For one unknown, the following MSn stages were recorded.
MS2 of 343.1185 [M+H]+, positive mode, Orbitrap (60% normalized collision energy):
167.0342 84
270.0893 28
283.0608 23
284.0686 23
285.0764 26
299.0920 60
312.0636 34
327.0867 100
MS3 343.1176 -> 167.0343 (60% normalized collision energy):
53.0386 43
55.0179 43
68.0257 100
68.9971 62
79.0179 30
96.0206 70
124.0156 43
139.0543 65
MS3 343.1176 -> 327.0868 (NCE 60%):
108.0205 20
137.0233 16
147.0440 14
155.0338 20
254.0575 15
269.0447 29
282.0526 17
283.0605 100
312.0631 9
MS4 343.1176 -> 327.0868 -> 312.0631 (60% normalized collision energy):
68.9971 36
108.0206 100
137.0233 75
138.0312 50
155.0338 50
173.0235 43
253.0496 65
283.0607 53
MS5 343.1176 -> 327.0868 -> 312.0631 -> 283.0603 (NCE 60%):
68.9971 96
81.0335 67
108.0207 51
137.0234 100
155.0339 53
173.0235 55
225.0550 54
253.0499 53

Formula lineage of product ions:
C19H19O6+ -(CH4)-> C18H15O6+ -(CH3)-> C17H12O6+ -(CHO)-> C16H11O5+
FORMULA	C19H18O6
NP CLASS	Shikimates and Phenylpropanoids > Flavonoids > Flavones
NAME	5,7,3',4'-Tetramethoxyflavone
SMILES	COc1cc(OC)c2c(=O)cc(-c3ccc(OC)c(OC)c3)oc2c1
